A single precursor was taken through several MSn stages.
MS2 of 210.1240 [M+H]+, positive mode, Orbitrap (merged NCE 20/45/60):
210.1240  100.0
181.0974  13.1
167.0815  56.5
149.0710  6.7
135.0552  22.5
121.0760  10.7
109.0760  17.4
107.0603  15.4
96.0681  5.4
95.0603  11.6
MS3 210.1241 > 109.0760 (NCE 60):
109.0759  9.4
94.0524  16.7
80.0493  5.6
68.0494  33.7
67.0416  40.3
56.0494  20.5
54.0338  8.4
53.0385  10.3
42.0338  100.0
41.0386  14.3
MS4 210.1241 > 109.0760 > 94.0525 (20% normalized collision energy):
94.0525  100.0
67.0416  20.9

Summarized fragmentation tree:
C10H16N3O2+ -(C4H7NO2)-> C6H9N2+ -(CH3)-> C5H6N2+
- What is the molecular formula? C10H15N3O2
- SMILES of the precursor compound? COC(=O)C1CNCC1c1cncn1C
